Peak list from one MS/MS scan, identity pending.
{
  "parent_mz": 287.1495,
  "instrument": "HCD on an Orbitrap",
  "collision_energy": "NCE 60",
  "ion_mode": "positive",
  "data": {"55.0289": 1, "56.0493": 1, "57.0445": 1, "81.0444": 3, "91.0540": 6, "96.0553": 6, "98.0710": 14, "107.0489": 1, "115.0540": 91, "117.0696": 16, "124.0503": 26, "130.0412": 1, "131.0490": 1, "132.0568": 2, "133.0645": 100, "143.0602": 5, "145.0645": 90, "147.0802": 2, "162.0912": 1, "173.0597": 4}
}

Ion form [M+H]+; neutral M computed as 287.1495 - 1.0073 = 286.1422.
11 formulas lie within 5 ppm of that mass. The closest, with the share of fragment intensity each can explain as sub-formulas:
C10H19ClN8 +0.4 ppm, 15%
C10H18F4N4O +1.9 ppm, 5%
C15H18N4O2 -2.6 ppm, 100%
C8H15FN10O +2.8 ppm, 99%
C7H20ClFN8O -3.6 ppm, 34%
The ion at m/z 173.0597 discriminates the candidates: C15H18N4O2 gives C11H9O2+, while C8H15FN10O offers no subformula.
Formula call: C15H18N4O2 | -2.6 ppm | RDBE 9
Candidate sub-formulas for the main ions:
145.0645 C10H9O+, loss of C5H10N4O
143.0602 C9H7N2+, loss of C6H12N2O2
133.0645 C9H9O+, loss of C6H10N4O
124.0503 C5H6N3O+, loss of C10H13NO
117.0696 C9H9+, loss of C6H10N4O2
115.0540 C9H7+, loss of C6H12N4O2
98.0710 C4H8N3+, loss of C11H11NO2
96.0553 C4H6N3+, loss of C11H13NO2
91.0540 C7H7+, loss of C8H12N4O2; benzyl/tropylium
We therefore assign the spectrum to COc1cccc2c1CCC2(N)C(=O)Nc1ccn(C)n1, a compound of formula C15H18N4O2.
Alternative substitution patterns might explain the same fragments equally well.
